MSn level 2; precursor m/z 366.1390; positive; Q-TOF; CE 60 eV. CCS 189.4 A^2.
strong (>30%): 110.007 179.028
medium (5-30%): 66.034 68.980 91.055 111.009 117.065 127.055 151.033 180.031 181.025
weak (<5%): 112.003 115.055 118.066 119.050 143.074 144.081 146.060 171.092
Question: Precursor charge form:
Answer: [M+H]+
Question: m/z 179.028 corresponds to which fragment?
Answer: C8H7N2OS+
Question: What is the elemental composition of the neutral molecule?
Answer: C19H19N5OS
Question: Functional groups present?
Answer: amide; benzene ring; thiophene; pyrazole
Question: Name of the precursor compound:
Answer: 1,3-dimethyl-N-({2-[(1H-pyrazol-1-yl)methyl]phenyl}methyl)-1H-thieno[2,3-c]pyrazole-5-carboxamide
Question: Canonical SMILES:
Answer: Cc1nn(C)c2sc(C(=O)NCc3ccccc3Cn3cccn3)cc12
